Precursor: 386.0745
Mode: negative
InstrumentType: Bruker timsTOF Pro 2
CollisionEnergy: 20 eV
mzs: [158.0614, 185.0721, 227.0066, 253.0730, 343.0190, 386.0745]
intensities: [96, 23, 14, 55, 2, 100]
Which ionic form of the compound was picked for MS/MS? [M-H]-. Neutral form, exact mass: 387.0824. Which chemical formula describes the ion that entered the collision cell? C17H16N5O2S2-. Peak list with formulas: 185.0721 C11H9N2O-. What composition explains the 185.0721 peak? C11H9N2O-. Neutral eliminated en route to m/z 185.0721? C6H7N3OS2. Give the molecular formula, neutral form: C17H17N5O2S2. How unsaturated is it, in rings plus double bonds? 12. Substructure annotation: amide; thioether; benzene ring. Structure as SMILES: c1ccc(-n2ccc(=O)c(C(=O)Nc3nnc(SCCC)s3)n2)cc1C. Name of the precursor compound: 1-(3-methylphenyl)-4-oxo-N-[5-(propylsulfanyl)-1,3,4-thiadiazol-2-yl]-1,4-dihydropyridazine-3-carboxamide.
